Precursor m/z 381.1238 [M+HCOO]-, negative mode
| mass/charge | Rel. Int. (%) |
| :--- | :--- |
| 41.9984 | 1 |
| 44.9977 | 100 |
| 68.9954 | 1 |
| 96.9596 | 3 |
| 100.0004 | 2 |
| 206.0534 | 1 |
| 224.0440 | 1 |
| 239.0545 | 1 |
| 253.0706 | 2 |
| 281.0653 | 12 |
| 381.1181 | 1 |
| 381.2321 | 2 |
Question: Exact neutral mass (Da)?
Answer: 336.1256
Question: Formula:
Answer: C15H20N4O3S
Question: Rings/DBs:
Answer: 8
Question: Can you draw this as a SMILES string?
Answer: CS(=O)(=O)c1cccc(OCc2cn(C3CCNCC3)nn2)c1
Question: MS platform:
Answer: Orbitrap ID-X, MSn scans merged into one pseudo-MS2
Question: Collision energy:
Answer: merged NCE 15/20/40/60
